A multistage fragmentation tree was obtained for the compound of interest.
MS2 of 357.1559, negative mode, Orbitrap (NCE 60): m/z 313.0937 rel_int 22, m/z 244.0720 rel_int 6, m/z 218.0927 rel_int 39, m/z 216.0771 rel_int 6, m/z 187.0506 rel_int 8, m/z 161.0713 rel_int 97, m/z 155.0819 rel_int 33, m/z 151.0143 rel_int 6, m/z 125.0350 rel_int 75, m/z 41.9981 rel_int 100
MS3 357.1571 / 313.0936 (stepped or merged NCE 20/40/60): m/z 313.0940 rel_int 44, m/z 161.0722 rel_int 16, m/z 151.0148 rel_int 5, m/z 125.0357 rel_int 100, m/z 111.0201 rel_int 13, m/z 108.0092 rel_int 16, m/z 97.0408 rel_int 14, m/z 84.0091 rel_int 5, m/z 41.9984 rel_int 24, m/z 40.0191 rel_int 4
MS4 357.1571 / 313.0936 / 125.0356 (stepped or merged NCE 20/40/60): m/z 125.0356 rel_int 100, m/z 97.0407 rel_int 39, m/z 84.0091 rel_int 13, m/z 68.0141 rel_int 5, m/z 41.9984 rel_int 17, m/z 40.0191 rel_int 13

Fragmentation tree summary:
C18H21N4O4-, minus C3H8 gives C15H13N4O4-, minus C10H8N2O2 gives C5H5N2O2-
ADDUCT	[M-H]-
FORMULA	C18H22N4O4
SMILES	CCC1(CC)NC(=O)N(CC(=O)Nc2ccc3c(c2)C(=O)NCC3)C1=O
